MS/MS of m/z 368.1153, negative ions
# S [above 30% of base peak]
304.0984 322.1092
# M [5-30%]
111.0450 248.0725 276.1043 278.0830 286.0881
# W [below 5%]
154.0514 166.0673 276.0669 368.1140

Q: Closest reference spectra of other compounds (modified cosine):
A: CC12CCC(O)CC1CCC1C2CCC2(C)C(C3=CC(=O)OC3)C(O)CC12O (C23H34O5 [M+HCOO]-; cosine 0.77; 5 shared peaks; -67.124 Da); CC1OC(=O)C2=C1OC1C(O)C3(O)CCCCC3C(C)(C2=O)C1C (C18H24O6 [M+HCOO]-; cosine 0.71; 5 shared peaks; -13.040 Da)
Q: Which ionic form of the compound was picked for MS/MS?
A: [M+HCOO]-
Q: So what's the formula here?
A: C16H18FNO5
Q: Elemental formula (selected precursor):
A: C17H19FNO7-
Q: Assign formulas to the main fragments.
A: 322.1092 C16H17FNO5-, 304.0984 C16H15FNO4-, 286.0881 C16H13FNO3-, 278.0830 C14H13FNO4-, 276.1043 C15H15FNO3-, 248.0725 C13H11FNO3-, 111.0450 C6H7O2-
Q: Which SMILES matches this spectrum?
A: O=C(NC1CCOc2c(F)cccc21)C1=CC(O)C(O)C(O)C1
Q: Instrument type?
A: Bruker timsTOF Pro 2
Q: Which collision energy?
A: 20 eV
Q: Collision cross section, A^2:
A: 181.8
